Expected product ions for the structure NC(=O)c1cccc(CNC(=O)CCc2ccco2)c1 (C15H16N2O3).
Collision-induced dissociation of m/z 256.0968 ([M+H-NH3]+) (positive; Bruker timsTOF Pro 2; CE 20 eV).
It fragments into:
81.0341	4	C5H5O+
105.0353	3	C7H5O+
106.0661	12	C7H8N+
128.0627	5
129.0701	8
134.0605	93	C8H8NO+
143.0857	3
157.0647	5
171.0816	4
185.0604	9
211.0757	12	C14H11O2+
214.0874	4
227.0706	7
238.0877	3	C15H12NO2+
239.0704	4	C15H11O3+
256.0977	100	C15H14NO3+
Ion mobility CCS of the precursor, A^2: 164.3
